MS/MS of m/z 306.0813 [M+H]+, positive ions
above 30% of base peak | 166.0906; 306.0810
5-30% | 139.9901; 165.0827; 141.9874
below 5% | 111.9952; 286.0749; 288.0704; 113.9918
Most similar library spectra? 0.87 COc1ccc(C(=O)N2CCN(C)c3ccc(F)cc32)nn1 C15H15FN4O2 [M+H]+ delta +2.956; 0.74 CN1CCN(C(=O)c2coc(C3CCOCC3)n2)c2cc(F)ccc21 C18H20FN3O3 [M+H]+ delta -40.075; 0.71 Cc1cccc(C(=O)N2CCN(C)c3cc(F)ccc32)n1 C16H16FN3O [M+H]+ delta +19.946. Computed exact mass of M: 305.0731. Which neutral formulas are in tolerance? C15H13ClFN3O (+3.0 ppm), C14H13FN3O2P (+3.5 ppm), C9H14F3NO7 (+5.9 ppm), C15H15NO4S (+6.0 ppm); 50 CHNOPSFCl formulas within 10 ppm. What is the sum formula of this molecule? C15H13ClFN3O. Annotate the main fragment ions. 166.0906 C9H11FN2+; 165.0827 C9H10FN2+; 139.9901 C6H3ClNO+; 111.9952 C5H3ClN+. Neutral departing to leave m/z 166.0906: C6H3ClNO. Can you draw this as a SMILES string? CN1CCN(C(=O)c2ccc(Cl)cn2)c2ccc(F)cc21. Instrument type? Bruker timsTOF Pro 2. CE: 20 eV. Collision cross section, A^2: 166.8.
